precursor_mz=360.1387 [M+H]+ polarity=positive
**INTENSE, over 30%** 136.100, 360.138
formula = C18H21N3O3S
smiles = O=S(=O)(Nc1ccccc1N(C)C)c1ccc2c(c1)C(C)(C)C(=O)N2
name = N-[2-(dimethylamino)phenyl]-3,3-dimethyl-2-oxo-2,3-dihydro-1H-indole-5-sulfonamide
instrument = Bruker timsTOF Pro 2
collision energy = 20 eV
ccs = 185.4
